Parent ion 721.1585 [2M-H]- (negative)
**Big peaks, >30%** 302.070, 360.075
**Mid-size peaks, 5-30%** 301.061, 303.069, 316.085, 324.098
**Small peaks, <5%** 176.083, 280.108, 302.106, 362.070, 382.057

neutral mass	361.0829
formula	C17H16ClN3O4
precursor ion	C34H31Cl2N6O8-
smiles	O=C(O)COc1ccc(NC(=O)C2CCc3ncncc3C2)cc1Cl
instrument	Bruker timsTOF Pro 2
collision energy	40 eV
ccs	262.3
